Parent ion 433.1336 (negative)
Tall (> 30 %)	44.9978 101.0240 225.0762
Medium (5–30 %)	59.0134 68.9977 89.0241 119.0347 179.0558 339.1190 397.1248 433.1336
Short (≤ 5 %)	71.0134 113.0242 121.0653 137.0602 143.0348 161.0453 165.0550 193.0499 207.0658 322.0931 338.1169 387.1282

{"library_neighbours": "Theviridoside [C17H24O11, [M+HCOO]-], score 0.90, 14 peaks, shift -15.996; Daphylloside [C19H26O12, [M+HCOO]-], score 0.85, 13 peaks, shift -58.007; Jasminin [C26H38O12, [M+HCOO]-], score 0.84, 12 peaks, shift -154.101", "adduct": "[M+HCOO]-", "formula": "C17H24O10", "fragments": "225.0762 C11H13O5-, 179.0558 C6H11O6-, 101.0240 C4H5O3-, 68.9977 C3HO2-, 44.9978 CHO2-", "class": "Terpene glycosides", "np_class": "Terpenoids > Monoterpenoids > Iridoids monoterpenoids", "name": "Verbenalin", "smiles": "COC(=O)C1=COC(OC2OC(CO)C(O)C(O)C2O)C2C(C)CC(=O)C12", "instrument": "Orbitrap ID-X", "collision_energy": "stepped or merged NCE 15/20/60"}
